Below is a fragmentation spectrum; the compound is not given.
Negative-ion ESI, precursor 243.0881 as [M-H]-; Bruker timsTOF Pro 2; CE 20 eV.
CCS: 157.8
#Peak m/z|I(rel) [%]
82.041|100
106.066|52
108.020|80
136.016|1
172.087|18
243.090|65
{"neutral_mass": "244.0960", "fragments": "108.020 C4H2N3O-, 106.066 C7H8N-, 82.041 C3H4N3-", "formula": "C12H12N4O2", "smiles": "Cc1cccc(NC(=O)C(=O)Nc2cc[nH]n2)c1", "name": "N'-(3-methylphenyl)-N-(1H-pyrazol-3-yl)ethanediamide"}
